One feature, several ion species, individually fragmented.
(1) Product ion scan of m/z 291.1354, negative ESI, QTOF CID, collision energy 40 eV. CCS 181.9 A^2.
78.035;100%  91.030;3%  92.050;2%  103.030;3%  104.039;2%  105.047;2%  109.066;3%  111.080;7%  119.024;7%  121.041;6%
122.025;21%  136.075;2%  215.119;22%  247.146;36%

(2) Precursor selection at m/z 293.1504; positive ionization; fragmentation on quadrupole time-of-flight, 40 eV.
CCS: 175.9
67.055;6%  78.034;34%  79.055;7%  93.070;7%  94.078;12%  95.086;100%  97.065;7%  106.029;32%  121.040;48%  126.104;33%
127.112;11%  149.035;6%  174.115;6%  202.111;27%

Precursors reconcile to 292.1427 from 291.1354 as [M-H]-; 292.1431 from 293.1504 as [M+H]+.
Formula:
C15H20N2O4
Which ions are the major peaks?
from the [M+H]+ precursor, 126.104 C8H14O+, 121.040 C6H5N2O+, 106.029 C6H4NO+, 95.086 C7H11+, 78.034 C5H4N+
Candidate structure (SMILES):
COCC1(NC(=O)c2ccnc(C(=O)O)c2)CCCCC1
